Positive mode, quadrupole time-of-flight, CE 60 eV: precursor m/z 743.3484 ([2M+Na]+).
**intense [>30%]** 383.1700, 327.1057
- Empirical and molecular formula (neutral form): C18H24N4O4
- Structural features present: amide, methoxy, pyridine, pyrrolidine
- Which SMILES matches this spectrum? CCC(C)Oc1cc(C(=O)N2CC(OC)CC2c2nnc(C)o2)ccn1
- Assigned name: 2-(butan-2-yloxy)-4-[(2R,4R)-4-methoxy-2-(5-methyl-1,3,4-oxadiazol-2-yl)pyrrolidine-1-carbonyl]pyridine
